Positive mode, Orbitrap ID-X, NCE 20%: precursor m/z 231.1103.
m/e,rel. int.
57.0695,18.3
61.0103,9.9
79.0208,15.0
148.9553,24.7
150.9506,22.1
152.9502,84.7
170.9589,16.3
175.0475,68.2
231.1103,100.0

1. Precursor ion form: [M+Na]+
2. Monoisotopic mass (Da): 208.1212
3. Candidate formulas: C11H16N2O2 (-0.5 ppm), C6H17ClN6 (+3.6 ppm)
4. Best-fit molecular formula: C11H16N2O2
5. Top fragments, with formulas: 175.0475 C7H8N2NaO2+; 57.0695 C4H9+
6. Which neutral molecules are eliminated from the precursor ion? C4H8 (butene) to 175.0475
7. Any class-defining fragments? 57.0695 = butyl cation
8. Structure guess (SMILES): CC(C)(C)n1nc(C(=O)O)cc1C1CC1
